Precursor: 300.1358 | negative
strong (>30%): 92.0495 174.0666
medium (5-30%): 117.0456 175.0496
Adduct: [M-H]-
Neutral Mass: 301.1426
Formula: C16H19N3O3
Fragments: 175.0496 C9H7N2O2-; 174.0666 C9H8N3O-; 92.0495 C6H6N-
Smiles: O=C(Cc1noc(CC2(O)CCCC2)n1)Nc1ccccc1
Name: 2-{5-[(1-hydroxycyclopentyl)methyl]-1,2,4-oxadiazol-3-yl}-N-phenylacetamide
Instrument: Bruker timsTOF Pro 2
Collision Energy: 40 eV
